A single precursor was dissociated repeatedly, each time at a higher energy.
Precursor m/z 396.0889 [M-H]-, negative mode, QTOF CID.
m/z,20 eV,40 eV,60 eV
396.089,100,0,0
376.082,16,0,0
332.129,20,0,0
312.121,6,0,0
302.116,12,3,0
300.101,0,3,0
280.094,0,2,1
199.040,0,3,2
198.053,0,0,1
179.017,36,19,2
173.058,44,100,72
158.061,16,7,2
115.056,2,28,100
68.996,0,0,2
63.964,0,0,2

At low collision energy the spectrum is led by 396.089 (C19H17F3NO3S-); at high energy, 115.056 (C9H7-) takes over.
1. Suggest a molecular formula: C19H18F3NO3S
2. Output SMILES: O=C(Cc1cccc(CC(F)(F)F)c1)NC1CS(=O)(=O)Cc2ccccc21
